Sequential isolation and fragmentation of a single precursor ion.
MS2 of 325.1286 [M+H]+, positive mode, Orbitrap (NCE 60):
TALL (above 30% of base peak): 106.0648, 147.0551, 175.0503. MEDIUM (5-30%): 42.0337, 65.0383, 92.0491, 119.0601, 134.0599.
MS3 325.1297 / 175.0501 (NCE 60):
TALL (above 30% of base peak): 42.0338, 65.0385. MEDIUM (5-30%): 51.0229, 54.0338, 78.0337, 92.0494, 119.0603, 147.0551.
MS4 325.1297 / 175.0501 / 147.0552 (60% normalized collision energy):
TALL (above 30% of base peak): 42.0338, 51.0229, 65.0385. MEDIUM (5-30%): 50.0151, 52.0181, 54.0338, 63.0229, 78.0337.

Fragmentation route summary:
C17H17N4O3+, minus C8H10N2O gives C9H7N2O2+, minus CO gives C8H7N2O+
{"formula": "C17H16N4O3", "smiles": "Cn1cc(C(=O)NCc2ccc(C(N)=O)cc2)c(-c2ccoc2)n1", "name": "N-[(4-carbamoylphenyl)methyl]-3-(furan-3-yl)-1-methyl-1H-pyrazole-4-carboxamide"}
